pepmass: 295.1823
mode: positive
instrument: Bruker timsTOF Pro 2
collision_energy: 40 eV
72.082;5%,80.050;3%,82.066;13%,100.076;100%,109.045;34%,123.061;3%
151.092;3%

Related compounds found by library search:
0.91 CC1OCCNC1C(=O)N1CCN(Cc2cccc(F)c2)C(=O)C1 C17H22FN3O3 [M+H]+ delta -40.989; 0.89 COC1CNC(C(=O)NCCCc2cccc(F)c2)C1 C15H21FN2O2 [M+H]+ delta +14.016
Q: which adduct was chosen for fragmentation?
[M+H]+
Molecular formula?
C16H23FN2O2
MS2 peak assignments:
151.092 C10H12F+; 109.045 C7H6F+; 100.076 C5H10NO+; 82.066 C5H8N+; 72.082 C4H10N+
Substructure-indicative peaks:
109.045 = fluorobenzyl
Tentative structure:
O1CCNC(C(=O)NCC(C)(C)c2ccccc2F)C1C
